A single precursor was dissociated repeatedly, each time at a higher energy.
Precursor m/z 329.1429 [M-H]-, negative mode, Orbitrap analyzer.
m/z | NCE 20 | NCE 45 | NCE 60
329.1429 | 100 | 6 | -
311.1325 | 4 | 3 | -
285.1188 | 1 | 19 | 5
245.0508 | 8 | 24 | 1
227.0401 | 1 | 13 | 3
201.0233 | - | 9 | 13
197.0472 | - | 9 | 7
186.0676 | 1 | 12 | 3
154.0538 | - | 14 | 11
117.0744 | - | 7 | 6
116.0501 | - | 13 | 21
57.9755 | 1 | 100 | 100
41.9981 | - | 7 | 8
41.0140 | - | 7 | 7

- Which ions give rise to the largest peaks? 285.1188 C15H17N4S-; 245.0508 C11H9N4OS-; 227.0401 C11H7N4S-; 201.0233 C9H5N4S-; 116.0501 C8H6N-
- Assigned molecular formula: C17H22N4OS
- Structure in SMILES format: CCCCCCSc1nnc2c(n1)OC(C)Nc1ccccc1-2
- What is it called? 3-(hexylsulfanyl)-6-methyl-6,7-dihydro[1,2,4]triazino[5,6-d][3,1]benzoxazepine
